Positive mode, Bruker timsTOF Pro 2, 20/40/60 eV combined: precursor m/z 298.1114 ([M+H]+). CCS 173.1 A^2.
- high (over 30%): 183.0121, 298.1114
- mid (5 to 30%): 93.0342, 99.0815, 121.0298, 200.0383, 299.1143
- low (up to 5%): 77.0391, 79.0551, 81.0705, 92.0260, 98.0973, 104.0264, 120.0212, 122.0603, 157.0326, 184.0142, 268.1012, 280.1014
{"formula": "C14H19NO4S", "smiles": "CC1OCCC1(C)NC(=O)c1ccc(S(C)(=O)=O)cc1"}
